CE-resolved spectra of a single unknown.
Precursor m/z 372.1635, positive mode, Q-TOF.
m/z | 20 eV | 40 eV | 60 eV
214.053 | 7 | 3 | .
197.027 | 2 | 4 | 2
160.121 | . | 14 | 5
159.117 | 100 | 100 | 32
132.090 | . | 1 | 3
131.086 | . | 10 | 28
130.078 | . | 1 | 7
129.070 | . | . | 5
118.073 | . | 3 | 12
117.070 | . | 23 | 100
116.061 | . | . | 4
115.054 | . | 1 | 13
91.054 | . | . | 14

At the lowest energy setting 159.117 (C12H15+) is the base peak; at the highest, 117.070 (C9H9+) is.
Which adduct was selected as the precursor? [M+H]+. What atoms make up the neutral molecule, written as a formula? C21H25NO3S. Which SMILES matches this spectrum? Cc1ccc(C(=O)NC(C)c2ccc3c(c2)CCCC3)cc1S(C)(=O)=O.
